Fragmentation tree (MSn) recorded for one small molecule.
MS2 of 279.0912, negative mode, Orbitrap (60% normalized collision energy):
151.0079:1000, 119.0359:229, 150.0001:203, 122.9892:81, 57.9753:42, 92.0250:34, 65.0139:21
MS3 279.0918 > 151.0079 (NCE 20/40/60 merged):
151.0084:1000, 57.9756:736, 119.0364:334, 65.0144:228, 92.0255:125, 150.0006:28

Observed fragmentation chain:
C12H15N4O2S- -(C7H12O2)-> C5H3N4S-
{"adduct": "[M-H]-", "formula": "C12H16N4O2S", "smiles": "CCOC(=O)CCC(C)Sc1nc2ncncc2[nH]1"}
